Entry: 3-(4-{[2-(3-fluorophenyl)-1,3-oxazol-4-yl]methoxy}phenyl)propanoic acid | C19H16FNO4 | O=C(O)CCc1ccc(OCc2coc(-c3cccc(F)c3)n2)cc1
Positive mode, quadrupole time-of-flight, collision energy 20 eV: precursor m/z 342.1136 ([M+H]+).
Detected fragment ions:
121.045 ... 16.0, 148.056 ... 26.3 = C9H7FN+, 176.051 ... 100.0 = C10H7FNO+, 282.092 ... 5.2 = C17H13FNO2+, 324.103 ... 6.5 = C19H15FNO3+, 342.114 ... 6.1 = C19H17FNO4+
CCS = 170.5
